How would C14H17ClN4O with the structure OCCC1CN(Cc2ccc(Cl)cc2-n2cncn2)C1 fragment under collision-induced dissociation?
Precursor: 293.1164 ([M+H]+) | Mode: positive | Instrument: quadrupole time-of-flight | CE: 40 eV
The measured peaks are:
strong (>30%): 157.064 192.033
medium (5-30%): 130.054 165.022
weak (<5%): 102.047 103.041
